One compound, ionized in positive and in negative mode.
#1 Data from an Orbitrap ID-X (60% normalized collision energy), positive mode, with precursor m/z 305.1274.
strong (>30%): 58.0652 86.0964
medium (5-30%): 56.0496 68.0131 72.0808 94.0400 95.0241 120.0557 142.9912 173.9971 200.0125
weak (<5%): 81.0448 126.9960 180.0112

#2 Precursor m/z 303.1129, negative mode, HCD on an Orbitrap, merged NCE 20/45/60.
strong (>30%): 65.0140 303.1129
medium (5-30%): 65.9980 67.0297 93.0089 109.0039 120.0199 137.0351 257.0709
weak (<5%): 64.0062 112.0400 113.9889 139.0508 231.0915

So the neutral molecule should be 304.1201 from 305.1274 as [M+H]+; 304.1202 from 303.1129 as [M-H]-.
FORMULA	C11H20N4O4S
FRAGMENTS	from the [M+H]+ precursor, 200.0125 C6H6N3O3S+; 173.9971 C4H4N3O3S+; 86.0964 C5H12N+; 72.0808 C4H10N+; 58.0652 C3H8N+
SMILES	CCOC(=O)c1cn[nH]c1S(=O)(=O)NCCN(C)CC
